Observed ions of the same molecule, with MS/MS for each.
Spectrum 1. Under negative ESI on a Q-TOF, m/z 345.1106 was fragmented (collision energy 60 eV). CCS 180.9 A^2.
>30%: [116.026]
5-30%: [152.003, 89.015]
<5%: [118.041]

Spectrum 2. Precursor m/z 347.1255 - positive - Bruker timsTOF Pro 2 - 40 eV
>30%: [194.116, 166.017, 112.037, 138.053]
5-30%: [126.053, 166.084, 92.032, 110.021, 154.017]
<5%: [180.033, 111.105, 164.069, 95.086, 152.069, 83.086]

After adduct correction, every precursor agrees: 346.1179 from 345.1106 as [M-H]-; 346.1182 from 347.1255 as [M+H]+.
1. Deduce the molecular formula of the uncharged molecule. C15H18ClF3N4
2. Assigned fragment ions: from the [M+H]+ precursor, 194.116 C9H15F3N+; 166.017 C7H5ClN3+; 138.053 C5H7F3N+; 126.053 C4H7F3N+; 112.037 C3H5F3N+
3. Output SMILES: N#Cc1cnc(NCCC2CCN(CC(F)(F)F)CC2)c(Cl)c1
